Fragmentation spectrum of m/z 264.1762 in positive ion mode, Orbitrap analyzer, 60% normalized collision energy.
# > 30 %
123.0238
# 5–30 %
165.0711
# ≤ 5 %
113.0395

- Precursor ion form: [M+H]+
- So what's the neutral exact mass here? 263.1685
- Which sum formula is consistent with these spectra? C16H22FNO
- Anyone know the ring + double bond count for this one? 6
- Assigned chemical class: Organic oxygen compounds > Organooxygen compounds > Carbonyl compounds
- What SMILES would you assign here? CC1CCN(CCCC(=O)c2ccc(F)cc2)CC1
- Common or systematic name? Melperone
